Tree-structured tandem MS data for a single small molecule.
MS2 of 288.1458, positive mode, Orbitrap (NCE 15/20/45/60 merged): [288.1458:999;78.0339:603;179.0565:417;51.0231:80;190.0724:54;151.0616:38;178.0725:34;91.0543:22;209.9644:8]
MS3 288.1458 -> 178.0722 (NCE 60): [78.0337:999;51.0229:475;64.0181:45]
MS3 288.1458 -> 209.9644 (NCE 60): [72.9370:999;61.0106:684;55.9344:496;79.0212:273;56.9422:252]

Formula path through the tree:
C14H18N5O2+ -(C7H10O)-> C7H8N5O+
{"adduct": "[M+H]+", "formula": "C14H17N5O2", "smiles": "Cn1nnc2c(C(=O)N3CCC4(CCOC4)C3)ccnc21"}
